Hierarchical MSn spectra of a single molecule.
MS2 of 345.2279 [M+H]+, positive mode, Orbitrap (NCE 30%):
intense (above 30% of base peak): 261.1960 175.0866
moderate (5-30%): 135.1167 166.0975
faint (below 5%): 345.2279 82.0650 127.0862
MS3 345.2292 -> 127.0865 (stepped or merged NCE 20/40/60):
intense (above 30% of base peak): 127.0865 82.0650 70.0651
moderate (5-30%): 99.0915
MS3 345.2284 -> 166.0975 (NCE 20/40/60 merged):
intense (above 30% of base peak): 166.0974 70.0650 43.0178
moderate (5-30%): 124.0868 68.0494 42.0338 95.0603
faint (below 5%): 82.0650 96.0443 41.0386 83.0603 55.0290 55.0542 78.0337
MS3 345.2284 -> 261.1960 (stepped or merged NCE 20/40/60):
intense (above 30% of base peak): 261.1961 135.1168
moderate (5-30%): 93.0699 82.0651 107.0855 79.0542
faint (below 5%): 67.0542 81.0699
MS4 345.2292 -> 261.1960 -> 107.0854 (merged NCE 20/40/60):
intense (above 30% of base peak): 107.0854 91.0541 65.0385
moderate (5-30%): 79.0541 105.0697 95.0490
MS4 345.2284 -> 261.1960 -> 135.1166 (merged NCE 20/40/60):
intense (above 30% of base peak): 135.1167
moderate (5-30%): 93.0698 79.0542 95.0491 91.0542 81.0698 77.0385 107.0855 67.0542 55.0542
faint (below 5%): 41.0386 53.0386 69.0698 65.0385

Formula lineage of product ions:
C19H29N4O2+ -(C13H18N2O)-> C6H11N2O+
C19H29N4O2+ -(C11H17NO)-> C8H12N3O+
C19H29N4O2+ -(C3H4N2O)-> C16H25N2O+ -(C8H14N2O)-> C8H11+
C19H29N4O2+ -(C3H4N2O)-> C16H25N2O+ -(C6H10N2O)-> C10H15+
1. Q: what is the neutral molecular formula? C19H28N4O2
2. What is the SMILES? Cc1nc(C2CCCN2CC(=O)NC2C3CC4CC(C3)CC2C4)no1
